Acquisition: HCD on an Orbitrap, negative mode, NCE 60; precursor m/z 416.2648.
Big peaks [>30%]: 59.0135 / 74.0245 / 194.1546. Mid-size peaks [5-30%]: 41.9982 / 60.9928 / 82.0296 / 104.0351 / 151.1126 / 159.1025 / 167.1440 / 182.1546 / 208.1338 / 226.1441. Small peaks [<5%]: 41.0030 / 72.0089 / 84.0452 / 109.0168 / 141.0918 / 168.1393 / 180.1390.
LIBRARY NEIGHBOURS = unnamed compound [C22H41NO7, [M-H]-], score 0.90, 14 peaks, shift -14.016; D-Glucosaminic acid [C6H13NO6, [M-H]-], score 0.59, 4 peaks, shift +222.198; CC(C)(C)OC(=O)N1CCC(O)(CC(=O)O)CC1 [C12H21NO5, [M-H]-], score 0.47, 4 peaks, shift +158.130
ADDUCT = [M-H]-
FORMULA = C21H39NO7
FRAGMENTS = 194.1546 C12H20NO-; 74.0245 C2H4NO2-; 59.0135 C2H3O2-
DIAGNOSTIC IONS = 74.0245 = glycinate, 59.0135 = acetate or sugar cross-ring ion, 41.9982 = cyanate
CLASS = Organic acids and derivatives > Carboxylic acids and derivatives > Amino acids, peptides, and analogues
SMILES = C(CCCC(CC(=O)NC(CO)C(=O)O)OC(=O)CC(O)CCC(C)C)C(C)C
NAME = 3-hydroxy-2-[[3-(3-hydroxy-6-methylheptanoyl)oxy-8-methylnonanoyl]amino]propanoic acid
